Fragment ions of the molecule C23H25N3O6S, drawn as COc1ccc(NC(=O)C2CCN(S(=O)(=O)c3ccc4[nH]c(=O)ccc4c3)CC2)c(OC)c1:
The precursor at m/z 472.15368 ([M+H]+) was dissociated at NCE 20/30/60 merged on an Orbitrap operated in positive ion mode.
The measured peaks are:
> 82.06496 -- 17 = C5H8N+
> 84.08063 -- 8 = C5H10N+
> 144.04431 -- 15 = C9H6NO+
> 154.08605 -- 7 = C8H12NO2+
> 160.03915 -- 42 = C9H6NO2+
> 162.05486 -- 23 = C9H8NO2+
> 172.05043 -- 45
> 208.00631 -- 84 = C9H6NO3S+
> 237.03301 -- 54 = C10H9N2O3S+
> 291.07993 -- 93 = C14H15N2O3S+
> 319.07470 -- 100 = C15H15N2O4S+
> 472.15283 -- 12 = C23H26N3O6S+
